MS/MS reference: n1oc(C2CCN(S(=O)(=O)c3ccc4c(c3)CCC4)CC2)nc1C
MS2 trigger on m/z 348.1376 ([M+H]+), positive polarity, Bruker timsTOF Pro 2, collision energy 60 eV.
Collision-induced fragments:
BIG PEAKS, over 30% at m/z 91.0546 / 115.0547 / 117.0705.
MID-SIZE PEAKS, 5 to 30% at m/z 80.0498 / 82.0655.
SMALL PEAKS, up to 5% at m/z 145.0763.
CCS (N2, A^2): 180.2
